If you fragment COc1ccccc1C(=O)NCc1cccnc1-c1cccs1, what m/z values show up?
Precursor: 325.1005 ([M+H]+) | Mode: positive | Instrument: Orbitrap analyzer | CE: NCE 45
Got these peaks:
Tall (above 30% of base peak): [135.044, 174.037]
Medium (5-30%): [130.065, 173.029]
Short (below 5%): [147.026, 162.037, 325.101]
